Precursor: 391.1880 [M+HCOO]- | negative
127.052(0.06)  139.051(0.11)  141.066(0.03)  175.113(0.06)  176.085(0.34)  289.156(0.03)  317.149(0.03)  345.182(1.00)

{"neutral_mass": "346.1893", "candidate_formulas": "C19H26N2O4 (+1.6 ppm), C17H31O5P (-3.2 ppm), C18H31ClO4 (-3.7 ppm), C9H28Cl2N10 (+6.5 ppm), C10H25F3N8S (+6.6 ppm); 39 CHNOPSFCl formulas within 10 ppm", "formula": "C19H26N2O4", "precursor_ion": "C20H27N2O6-", "fragments": "345.182 C19H25N2O4-, 289.156 C16H21N2O3-, 176.085 C11H12O2-, 175.113 C12H15O-, 139.051 C6H7N2O2-, 127.052 C5H7N2O2-", "smiles": "CCOc1ccc(C2(CNC(=O)C3CCC(=O)N3)CCOCC2)cc1", "instrument": "Bruker timsTOF Pro 2", "collision_energy": "40 eV", "ccs": "190.3"}
